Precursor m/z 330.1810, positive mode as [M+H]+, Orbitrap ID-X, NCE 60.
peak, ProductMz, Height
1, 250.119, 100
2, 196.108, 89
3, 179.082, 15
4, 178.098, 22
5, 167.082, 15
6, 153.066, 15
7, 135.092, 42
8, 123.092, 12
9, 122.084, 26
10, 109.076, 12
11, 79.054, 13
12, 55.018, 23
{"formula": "C18H23N3O3", "precursor_ion": "C18H24N3O3+", "fragments": "250.119 C12H16N3O3+, 196.108 C9H14N3O2+, 179.082 C9H11N2O2+, 178.098 C9H12N3O+, 153.066 C7H9N2O2+, 135.092 C8H11N2+, 122.084 C7H10N2+, 55.018 C3H3O+", "groups": "carboxylic acid, amide, pyrrolidine, imidazole", "smiles": "Cn1cncc1C1CN(C(=O)C2CC3C=CC2CC3)CC1C(=O)O"}
